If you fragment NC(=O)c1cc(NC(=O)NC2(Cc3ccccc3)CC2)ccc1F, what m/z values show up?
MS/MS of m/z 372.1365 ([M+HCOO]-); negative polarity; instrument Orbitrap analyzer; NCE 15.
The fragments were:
MAJOR (above 30% of base peak): [326.130 [C18H17FN3O2-]]
MODERATE (5-30%): [44.998; 153.046 [C7H6FN2O-]]
